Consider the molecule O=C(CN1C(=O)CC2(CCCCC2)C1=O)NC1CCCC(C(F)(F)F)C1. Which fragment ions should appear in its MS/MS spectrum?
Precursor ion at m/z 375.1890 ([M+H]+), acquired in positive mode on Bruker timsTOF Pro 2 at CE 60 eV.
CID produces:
79.056 (7), 81.071 (11, C6H9+), 91.055 (5), 93.071 (7), 95.086 (100, C7H11+), 107.086 (7), 109.045 (5), 109.066 (16), 109.102 (40, C8H13+), 111.061 (9), 123.081 (23), 124.113 (6, C8H14N+), 131.067 (5, C7H9F2+), 152.108 (24), 180.102 (6, C10H14NO2+)
